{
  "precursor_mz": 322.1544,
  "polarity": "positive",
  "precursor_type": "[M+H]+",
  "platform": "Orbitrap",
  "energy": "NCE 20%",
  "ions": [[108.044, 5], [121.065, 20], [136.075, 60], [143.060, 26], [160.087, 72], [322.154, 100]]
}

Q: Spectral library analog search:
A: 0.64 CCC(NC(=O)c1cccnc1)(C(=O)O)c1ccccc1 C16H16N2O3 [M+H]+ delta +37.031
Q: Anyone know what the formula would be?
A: C19H19N3O2
Q: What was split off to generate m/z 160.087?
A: C10H10O2
Q: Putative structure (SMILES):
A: COc1ccc(CCC(=O)NN=Cc2c[nH]c3ccccc23)cc1
